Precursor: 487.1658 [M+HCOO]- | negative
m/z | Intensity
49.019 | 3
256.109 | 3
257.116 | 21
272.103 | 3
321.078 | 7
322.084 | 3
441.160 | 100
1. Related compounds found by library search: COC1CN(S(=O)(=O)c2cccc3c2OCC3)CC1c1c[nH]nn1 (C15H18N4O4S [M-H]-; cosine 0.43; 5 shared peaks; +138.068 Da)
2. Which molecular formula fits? C22H26N4O4S
3. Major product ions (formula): 441.160 C22H25N4O4S-
4. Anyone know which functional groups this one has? amide; aniline nitrogen; sulfonamide; benzene ring; piperidine; furan; pyrazole
5. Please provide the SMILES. c1(N(C)S(=O)(=O)c2cc(-c3[nH]ncc3C(=O)N3CCCCC3)oc2C)ccc(C)cc1
6. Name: N,2-DIMETHYL-N-(4-METHYLPHENYL)-5-[4-(PIPERIDINE-1-CARBONYL)-1H-PYRAZOL-5-YL]FURAN-3-SULFONAMIDE
7. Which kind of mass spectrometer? Orbitrap ID-X
8. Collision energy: NCE 30
